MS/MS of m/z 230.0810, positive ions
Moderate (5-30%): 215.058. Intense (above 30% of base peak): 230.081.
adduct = [M+H]+
formula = C13H11NO3
precursor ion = C13H12NO3+
fragments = 215.058 C12H9NO3+
rdbe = 9
groups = carboxylic acid; methoxy; benzene ring; pyridine
smiles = COc1ccc(C(=O)O)cc1-c1ccccn1
instrument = Orbitrap ID-X
collision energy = NCE 20%
